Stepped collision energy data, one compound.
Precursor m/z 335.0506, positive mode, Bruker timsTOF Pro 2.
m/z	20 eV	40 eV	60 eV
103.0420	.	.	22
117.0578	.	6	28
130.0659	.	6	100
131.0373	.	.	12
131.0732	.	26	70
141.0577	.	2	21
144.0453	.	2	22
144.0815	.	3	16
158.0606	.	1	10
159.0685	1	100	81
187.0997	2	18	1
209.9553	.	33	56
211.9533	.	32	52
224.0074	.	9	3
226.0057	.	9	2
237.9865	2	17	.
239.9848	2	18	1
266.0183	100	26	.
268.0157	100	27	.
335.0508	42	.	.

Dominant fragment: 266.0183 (C12H13BrNO+) at low energy, 130.0659 (C9H8N+) at high energy.
Give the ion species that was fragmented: [M+H]+
Formula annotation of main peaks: 266.0183 C12H13BrNO+, 237.9865 C10H9BrNO+, 209.9553 C8H5BrNO+, 187.0997 C10H11N4+, 159.0685 C8H7N4+, 144.0815 C10H10N+, 141.0577 C10H7N+, 131.0732 C9H9N+
Which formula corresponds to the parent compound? C14H15BrN4O
Molecular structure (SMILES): O=C(CCn1cncn1)N1CCCc2cc(Br)ccc21
